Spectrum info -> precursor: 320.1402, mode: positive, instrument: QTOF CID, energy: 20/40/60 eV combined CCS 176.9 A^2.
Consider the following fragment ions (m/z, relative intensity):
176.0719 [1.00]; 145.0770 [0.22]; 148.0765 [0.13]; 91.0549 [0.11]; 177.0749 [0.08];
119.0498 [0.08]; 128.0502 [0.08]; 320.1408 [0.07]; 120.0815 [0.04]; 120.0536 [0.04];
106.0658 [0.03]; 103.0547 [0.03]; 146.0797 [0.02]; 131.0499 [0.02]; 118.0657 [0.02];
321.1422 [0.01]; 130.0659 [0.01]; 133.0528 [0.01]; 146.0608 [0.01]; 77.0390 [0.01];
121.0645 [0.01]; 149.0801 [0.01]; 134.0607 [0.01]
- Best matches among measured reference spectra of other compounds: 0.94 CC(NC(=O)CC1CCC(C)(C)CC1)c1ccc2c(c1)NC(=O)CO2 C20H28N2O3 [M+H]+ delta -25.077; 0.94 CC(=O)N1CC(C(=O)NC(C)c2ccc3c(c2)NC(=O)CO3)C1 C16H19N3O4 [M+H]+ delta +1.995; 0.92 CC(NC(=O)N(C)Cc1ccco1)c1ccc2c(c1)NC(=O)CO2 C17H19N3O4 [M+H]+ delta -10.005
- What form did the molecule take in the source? [M+H]+
- From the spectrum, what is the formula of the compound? C19H17N3O2
- Formula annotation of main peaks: 176.0719 C10H10NO2+, 148.0765 C9H10NO+, 145.0770 C9H9N2+, 119.0498 C8H7O+, 91.0549 C7H7+
- Enter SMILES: CC(Nc1ccc2ccccc2n1)c1ccc2c(c1)NC(=O)CO2
